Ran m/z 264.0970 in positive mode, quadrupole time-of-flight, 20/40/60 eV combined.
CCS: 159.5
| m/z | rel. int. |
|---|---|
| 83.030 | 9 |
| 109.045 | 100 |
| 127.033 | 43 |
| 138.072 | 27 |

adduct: [M+H]+
formula: C13H14FN3S
smiles: Fc1ccccc1CNCc1nnc(C2CC2)s1
